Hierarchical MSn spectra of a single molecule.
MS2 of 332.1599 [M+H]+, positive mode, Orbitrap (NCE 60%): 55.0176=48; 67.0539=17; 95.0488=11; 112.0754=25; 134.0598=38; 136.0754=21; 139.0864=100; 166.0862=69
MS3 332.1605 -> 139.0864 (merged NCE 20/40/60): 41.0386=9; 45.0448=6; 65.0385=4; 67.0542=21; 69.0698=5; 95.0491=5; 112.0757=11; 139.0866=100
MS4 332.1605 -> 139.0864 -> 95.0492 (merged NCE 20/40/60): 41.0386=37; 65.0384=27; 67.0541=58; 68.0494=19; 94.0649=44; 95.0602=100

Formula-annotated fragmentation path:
C17H22N3O4+ -(C10H11NO3)-> C7H11N2O+ -(CH4N2)-> C6H7O+
formula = C17H21N3O4
smiles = COc1cc(NC(=O)Cn2cnc(C(C)C)cc2=O)cc(OC)c1
